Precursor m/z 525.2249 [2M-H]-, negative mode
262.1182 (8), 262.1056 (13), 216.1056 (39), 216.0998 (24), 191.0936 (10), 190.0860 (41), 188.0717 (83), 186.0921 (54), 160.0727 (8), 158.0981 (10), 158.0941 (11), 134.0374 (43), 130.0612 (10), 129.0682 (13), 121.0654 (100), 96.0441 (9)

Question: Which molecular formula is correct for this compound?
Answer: C14H17NO4
Question: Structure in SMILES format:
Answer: COCc1ccc(C(=O)N2CCCC2C(=O)O)cc1
Question: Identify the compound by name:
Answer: (2R)-1-[4-(methoxymethyl)benzoyl]pyrrolidine-2-carboxylic acid
Question: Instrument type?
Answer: Bruker timsTOF Pro 2
Question: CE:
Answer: 60 eV
Question: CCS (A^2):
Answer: 221.8
